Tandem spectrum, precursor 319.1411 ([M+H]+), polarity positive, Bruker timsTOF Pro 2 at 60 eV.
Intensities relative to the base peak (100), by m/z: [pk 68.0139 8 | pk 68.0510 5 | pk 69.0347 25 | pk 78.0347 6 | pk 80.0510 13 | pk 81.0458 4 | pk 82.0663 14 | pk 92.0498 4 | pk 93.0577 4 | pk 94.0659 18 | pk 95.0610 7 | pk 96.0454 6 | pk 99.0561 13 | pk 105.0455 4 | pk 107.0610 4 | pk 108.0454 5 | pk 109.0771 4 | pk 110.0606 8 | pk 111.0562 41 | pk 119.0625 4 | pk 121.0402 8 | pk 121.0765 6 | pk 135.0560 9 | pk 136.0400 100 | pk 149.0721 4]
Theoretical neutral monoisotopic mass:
318.1328
Annotated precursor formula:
C15H19N4O4+
Which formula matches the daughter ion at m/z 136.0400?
C7H6NO2+
Proposed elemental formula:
C15H18N4O4
Connectivity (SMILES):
Cn1cc(OC2COCC2NC(=O)c2cc(C3CC3)on2)cn1
